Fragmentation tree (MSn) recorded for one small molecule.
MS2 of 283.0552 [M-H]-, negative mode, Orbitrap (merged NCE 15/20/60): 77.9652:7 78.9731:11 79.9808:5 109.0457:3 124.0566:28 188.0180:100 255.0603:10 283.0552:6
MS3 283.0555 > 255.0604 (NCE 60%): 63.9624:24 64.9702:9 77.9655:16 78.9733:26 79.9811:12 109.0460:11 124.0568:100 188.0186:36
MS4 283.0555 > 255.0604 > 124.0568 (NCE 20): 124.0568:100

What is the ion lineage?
C12H12FN2O3S- -(CO)-> C11H12FN2O2S-
{"formula": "C12H13FN2O3S", "smiles": "Cc1c(F)cccc1S(=O)(=O)NCCc1cnoc1"}
